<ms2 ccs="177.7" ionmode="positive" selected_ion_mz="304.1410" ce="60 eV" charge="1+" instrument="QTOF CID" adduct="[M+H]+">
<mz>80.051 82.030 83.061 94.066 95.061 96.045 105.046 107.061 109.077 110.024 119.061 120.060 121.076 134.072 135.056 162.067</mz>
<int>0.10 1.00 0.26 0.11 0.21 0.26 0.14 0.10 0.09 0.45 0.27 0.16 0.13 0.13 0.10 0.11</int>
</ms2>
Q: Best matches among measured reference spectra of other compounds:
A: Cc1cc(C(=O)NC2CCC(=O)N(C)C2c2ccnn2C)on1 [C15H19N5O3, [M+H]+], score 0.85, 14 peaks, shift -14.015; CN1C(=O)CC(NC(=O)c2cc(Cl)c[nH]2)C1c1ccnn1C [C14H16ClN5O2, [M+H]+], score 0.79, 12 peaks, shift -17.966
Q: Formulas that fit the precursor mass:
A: C14H17N5O3 (+1.9 ppm), C9H18ClN9O (+4.7 ppm), C12H14FN9 (-6.3 ppm), C11H21N5O3S (-9.2 ppm), C12H16F3N5O (+10.0 ppm); 29 CHNOPSFCl formulas within 10 ppm
Q: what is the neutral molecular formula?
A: C14H17N5O3
Q: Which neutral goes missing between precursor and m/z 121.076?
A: C7H9N3O3
Q: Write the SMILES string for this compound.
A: Cc1cc(C(=O)NC2CC(=O)N(C)C2c2ccnn2C)on1
